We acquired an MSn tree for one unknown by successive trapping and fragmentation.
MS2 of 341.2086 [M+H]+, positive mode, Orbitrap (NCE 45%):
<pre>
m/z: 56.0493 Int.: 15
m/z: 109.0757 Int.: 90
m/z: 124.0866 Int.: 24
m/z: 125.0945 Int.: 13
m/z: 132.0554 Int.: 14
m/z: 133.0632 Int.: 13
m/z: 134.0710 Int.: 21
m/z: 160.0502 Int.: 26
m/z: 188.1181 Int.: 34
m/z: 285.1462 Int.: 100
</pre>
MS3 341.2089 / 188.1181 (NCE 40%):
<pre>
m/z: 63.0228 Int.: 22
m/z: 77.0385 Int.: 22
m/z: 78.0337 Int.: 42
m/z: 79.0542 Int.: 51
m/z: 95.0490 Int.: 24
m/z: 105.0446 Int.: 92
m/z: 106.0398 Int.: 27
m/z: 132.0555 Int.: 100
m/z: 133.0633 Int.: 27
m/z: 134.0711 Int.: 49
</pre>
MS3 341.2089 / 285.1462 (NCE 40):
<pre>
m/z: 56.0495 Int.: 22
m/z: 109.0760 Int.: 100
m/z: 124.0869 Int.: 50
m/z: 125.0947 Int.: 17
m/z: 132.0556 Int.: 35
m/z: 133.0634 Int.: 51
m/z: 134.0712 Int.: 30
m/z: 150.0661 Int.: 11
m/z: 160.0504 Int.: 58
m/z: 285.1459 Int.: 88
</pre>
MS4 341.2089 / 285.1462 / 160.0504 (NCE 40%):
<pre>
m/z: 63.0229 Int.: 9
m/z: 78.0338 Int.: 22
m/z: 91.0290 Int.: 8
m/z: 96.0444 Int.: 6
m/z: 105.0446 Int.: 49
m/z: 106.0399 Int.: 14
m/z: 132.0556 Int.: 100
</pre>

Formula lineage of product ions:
C18H25N6O+, minus C7H11N3O gives C11H14N3+
C18H25N6O+, minus C4H8 gives C14H17N6O+, minus C6H11N3 gives C8H6N3O+
1. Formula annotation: C18H24N6O
2. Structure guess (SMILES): CCC(C)n1ncc2c(C(=O)Nc3c(C)nn(C)c3C)cc(C)nc21
